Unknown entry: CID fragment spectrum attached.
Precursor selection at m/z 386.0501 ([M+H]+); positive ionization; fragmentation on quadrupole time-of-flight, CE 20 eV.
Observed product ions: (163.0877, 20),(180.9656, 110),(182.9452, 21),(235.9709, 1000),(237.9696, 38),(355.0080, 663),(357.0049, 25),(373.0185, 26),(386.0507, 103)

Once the [M+H]+ adduct is accounted for, M = 386.0501 - 1.0073 = 385.0428 Da.
Allowing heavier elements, C18H16BrN3O2 fits at +0.6 ppm (RDBE 12).
How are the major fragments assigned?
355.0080 C17H12BrN2O2+, loss of methylamine (CH5N)
235.9709 C10H7BrNO+, loss of C8H10N2O
Fragmentation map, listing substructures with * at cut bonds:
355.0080 *C(=O)c1cccc(NCc2ncc(-c3cccc(Br)c3)o2)c1
235.9709 *Cc1ncc(-c2cccc(Br)c2)o1
Solution: 3-({[5-(3-bromophenyl)-1,3-oxazol-2-yl]methyl}amino)-N-methylbenzamide (C18H16BrN3O2), SMILES CNC(=O)c1cccc(NCc2ncc(-c3cccc(Br)c3)o2)c1.
